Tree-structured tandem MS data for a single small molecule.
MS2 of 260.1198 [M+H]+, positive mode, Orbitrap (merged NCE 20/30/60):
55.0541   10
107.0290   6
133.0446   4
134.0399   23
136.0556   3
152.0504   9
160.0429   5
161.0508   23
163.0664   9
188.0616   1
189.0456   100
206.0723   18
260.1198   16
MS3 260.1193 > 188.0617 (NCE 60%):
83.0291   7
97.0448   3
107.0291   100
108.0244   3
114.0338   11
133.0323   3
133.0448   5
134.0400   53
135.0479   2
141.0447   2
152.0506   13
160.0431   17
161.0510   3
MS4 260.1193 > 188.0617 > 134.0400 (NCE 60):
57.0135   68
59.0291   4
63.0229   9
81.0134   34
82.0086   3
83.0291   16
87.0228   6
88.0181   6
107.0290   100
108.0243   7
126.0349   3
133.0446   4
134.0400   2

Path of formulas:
C14H15FN3O+ -(C4H8O)-> C10H7FN3+ -(C2H2N2)-> C8H5FN+
Question: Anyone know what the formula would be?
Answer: C14H14FN3O
Question: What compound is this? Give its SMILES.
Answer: O=C(NCC1CC1)c1cc(-c2ccn[nH]2)ccc1F
